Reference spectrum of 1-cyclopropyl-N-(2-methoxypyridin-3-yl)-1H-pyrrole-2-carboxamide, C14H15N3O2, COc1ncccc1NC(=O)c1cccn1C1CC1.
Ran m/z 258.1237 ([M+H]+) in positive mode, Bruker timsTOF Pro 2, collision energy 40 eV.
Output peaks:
peak	M/Z	I	annotation
1	77.039	12	C6H5+
2	78.034	5	C5H4N+
3	79.054	26
4	80.049	4	C5H6N+
5	92.036	3	C5H4N2+
6	95.036	5	C5H5NO+
7	106.065	100	C7H8N+
8	119.024	4	C6H3N2O+
9	123.056	6	C6H7N2O+
10	134.060	21	C8H8NO+
11	136.027	28	C6H4N2O2+
12	151.051	23	C7H7N2O2+
